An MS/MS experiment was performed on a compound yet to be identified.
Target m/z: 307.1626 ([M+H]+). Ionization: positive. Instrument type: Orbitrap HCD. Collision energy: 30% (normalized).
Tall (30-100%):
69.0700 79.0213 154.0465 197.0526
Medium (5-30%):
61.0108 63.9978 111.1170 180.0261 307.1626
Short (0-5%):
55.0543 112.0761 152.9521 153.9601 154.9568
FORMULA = C17H20F2N2O
GROUPS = amide, benzene ring, indole, aryl fluoride
SMILES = C1(C)(C)CCC(NC(=O)c2cc3c(F)cc(F)cc3[nH]2)CC1
